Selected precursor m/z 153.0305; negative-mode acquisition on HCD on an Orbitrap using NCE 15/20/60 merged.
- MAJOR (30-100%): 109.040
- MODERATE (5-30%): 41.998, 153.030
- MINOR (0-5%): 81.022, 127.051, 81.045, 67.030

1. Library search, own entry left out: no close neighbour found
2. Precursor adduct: [M-H]-
3. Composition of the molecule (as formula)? C6H6N2O3
4. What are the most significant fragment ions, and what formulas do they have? 109.040 C5H5N2O-; 41.998 CNO-
5. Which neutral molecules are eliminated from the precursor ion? CO2 (carbon dioxide) to 109.040
6. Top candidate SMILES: O=C(O)Cn1cnccc1=O
